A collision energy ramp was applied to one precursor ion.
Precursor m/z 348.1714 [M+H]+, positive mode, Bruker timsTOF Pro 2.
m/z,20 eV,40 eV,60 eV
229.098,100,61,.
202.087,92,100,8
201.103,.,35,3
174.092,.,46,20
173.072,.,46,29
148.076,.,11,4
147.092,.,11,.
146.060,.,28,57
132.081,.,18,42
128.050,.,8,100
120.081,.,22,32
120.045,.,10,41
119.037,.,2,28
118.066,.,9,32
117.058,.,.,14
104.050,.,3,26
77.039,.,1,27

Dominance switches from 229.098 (C13H13N2O2+) to 128.050 (C9H6N+) across the collision energy range.
FRAGMENTS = 229.098 C13H13N2O2+, 202.087 C12H12NO2+, 201.103 C12H13N2O+, 174.092 C11H12NO+, 173.072 C10H9N2O+, 148.076 C9H10NO+, 147.092 C9H11N2+, 146.060 C9H8NO+
FORMULA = C21H21N3O2
SMILES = N#CCCN(C(=O)CCC(=O)N1CCc2ccccc21)c1ccccc1
